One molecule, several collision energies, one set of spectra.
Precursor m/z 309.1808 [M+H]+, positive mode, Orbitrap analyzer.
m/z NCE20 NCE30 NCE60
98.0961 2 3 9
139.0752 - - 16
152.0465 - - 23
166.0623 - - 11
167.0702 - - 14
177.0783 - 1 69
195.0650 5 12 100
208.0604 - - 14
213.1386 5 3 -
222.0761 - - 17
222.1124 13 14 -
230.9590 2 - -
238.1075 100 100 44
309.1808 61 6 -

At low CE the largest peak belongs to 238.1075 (C12H16NO4+); by high CE, 195.0650 (C10H11O4+) is largest.
{"fragments": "238.1075 C12H16NO4+, 222.1124 C12H16NO3+, 222.0761 C11H12NO4+, 208.0604 C10H10NO4+, 195.0650 C10H11O4+, 177.0783 C10H11NO2+, 167.0702 C9H11O3+, 166.0623 C9H10O3+", "formula": "C16H24N2O4", "smiles": "O(C)c1cc(C(=O)NCCN2CCCC2)cc(OC)c1OC"}
